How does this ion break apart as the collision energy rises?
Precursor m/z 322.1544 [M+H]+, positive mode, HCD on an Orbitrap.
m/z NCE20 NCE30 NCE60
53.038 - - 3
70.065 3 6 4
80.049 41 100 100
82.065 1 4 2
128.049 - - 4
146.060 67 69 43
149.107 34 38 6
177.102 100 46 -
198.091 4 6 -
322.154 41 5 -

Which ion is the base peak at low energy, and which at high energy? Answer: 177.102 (C10H13N2O+) and 80.049 (C5H6N+), respectively.
Fragments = 177.102 C10H13N2O+, 149.107 C9H13N2+, 146.060 C9H8NO+, 80.049 C5H6N+
Formula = C19H19N3O2
Smiles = O=C(Cn1cccc1)N1CCC(Oc2ccc3ccccc3n2)C1
